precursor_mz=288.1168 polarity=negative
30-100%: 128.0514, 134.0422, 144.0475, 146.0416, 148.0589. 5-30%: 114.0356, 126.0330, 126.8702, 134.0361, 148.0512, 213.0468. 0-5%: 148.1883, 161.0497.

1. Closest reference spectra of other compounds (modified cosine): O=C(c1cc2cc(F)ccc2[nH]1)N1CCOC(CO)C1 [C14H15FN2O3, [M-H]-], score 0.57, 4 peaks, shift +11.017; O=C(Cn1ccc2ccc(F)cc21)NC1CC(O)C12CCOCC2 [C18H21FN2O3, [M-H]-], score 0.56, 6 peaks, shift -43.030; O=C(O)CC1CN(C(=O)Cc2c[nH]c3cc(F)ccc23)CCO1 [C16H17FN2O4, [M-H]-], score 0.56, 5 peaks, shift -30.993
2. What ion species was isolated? [M-H]-
3. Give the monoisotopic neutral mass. 289.1227
4. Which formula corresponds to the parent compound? C15H16FN3O2
5. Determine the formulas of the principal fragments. 148.0589 C9H7FN-; 146.0416 C9H5FN-; 134.0422 C8H5FN-
6. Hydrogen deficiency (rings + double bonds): 9
7. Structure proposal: CCN1CN(C(=O)Cc2c[nH]c3cc(F)ccc23)CC1=O
8. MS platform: Bruker timsTOF Pro 2
9. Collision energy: 60 eV
10. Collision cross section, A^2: 174.3
